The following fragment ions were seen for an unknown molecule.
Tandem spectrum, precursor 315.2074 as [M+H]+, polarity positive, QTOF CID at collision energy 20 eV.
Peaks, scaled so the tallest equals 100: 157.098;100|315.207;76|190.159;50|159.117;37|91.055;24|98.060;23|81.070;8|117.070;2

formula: C19H26N2O2
smiles: c1cccc(C2CCCCC2N(C)C(=O)C2CCCC(=O)N2)c1
